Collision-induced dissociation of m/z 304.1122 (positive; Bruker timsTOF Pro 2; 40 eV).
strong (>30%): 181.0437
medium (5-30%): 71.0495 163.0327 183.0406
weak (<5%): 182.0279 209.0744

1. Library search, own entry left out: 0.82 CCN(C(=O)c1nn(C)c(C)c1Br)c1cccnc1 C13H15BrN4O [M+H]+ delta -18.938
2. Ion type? [M+H]+
3. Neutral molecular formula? C15H17N3O2S
4. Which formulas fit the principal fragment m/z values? 209.0744 C10H13N2OS+; 182.0279 C8H8NO2S+; 181.0437 C8H9N2OS+; 163.0327 C8H7N2S+; 71.0495 C4H7O+
5. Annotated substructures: amide; pyridine; thiazole
6. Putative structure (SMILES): CCN(C(=O)c1csc(C2CCCO2)n1)c1ccncc1
